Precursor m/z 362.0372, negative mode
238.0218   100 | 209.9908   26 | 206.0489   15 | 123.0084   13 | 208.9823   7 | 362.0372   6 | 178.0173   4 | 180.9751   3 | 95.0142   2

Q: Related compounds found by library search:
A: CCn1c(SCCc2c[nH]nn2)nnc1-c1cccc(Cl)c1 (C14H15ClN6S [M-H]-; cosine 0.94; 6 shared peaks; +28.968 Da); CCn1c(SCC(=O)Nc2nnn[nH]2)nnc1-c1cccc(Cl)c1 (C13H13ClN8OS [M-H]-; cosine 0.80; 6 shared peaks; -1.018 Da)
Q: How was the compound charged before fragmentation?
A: [M-H]-
Q: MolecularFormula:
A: C16H14ClN3O3S
Q: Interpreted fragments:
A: 238.0218 C10H9ClN3S-; 209.9908 C8H5ClN3S-; 206.0489 C10H9ClN3-; 178.0173 C8H5ClN3-; 123.0084 C6H3O3-
Q: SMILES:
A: CCn1c(SCc2cc(=O)c(O)co2)nnc1-c1ccc(Cl)cc1
Q: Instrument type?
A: Bruker timsTOF Pro 2
Q: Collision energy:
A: 20/40/60 eV combined
Q: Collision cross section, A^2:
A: 185.6
